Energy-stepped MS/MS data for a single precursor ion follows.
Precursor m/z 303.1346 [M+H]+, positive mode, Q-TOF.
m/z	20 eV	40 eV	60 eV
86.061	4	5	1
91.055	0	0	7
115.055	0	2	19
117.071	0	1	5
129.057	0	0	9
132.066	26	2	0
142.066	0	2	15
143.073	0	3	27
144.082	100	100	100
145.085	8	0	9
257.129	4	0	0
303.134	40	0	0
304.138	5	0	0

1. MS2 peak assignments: 144.082 C10H10N+; 143.073 C10H9N+; 142.066 C10H8N+; 132.066 C5H10NO3+; 115.055 C9H7+
2. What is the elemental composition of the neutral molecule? C16H18N2O4
3. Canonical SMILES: Cc1cccc2c(CC(=O)N3CCOC(C(=O)O)C3)c[nH]c12
4. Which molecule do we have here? 4-[2-(7-methyl-1H-indol-3-yl)acetyl]morpholine-2-carboxylic acid
